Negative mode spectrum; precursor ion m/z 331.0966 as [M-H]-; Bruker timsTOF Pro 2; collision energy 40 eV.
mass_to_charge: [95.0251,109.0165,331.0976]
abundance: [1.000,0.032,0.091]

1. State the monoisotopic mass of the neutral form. 332.1040
2. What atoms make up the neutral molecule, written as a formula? C16H17ClN4O2
3. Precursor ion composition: C16H16ClN4O2-
4. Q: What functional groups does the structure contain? amide; aniline nitrogen; benzene ring; piperidine; aryl chloride
5. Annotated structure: O=C(NC1CCCN(c2ccccc2Cl)C1)c1ccc(=O)[nH]n1
